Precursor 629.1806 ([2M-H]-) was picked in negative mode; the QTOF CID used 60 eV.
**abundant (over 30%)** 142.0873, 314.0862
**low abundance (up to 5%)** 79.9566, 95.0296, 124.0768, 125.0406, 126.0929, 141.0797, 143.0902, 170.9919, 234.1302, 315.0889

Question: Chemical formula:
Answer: C14H18FNO4S
Question: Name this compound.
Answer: 4-[(3-fluorophenyl)methanesulfonamido]cyclohexane-1-carboxylic acid
Question: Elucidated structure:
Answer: O=C(O)C1CCC(NS(=O)(=O)Cc2cccc(F)c2)CC1
